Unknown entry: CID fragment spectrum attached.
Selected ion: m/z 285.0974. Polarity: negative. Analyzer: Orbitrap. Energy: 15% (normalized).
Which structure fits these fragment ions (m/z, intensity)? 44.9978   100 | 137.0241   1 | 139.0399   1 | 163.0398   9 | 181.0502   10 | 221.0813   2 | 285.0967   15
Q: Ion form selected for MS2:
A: [M+HCOO]-
Q: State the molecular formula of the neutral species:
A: C12H16O5
Q: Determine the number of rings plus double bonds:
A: 5
Q: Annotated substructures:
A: ketone, alcohol, epoxide
Q: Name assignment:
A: Acremine I
Q: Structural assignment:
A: CC(C)(O)C1OC1C1=CC(=O)C2(C)OC2C1O
Q: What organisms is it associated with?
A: Acremonium byssoides
